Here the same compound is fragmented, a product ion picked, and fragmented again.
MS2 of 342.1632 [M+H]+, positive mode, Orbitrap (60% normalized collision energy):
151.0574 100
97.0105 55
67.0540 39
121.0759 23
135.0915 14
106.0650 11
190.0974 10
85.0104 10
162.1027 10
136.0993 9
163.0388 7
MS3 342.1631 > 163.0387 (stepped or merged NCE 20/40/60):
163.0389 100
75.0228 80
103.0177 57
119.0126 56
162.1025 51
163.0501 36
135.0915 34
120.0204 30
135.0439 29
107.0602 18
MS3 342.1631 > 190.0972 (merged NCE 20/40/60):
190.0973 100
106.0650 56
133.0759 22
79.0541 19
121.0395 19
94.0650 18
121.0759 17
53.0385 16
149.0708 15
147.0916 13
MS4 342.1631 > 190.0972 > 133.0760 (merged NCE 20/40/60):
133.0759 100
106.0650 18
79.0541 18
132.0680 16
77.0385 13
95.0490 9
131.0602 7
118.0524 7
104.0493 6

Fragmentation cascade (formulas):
C19H24N3OS+ -(C9H12S)-> C10H12N3O+ -(C2H3NO)-> C8H9N2+
{"formula": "C19H23N3OS", "smiles": "O=C(N1CCn2nc3c(c2C1)CCC3)C1(c2cccs2)CCCC1"}
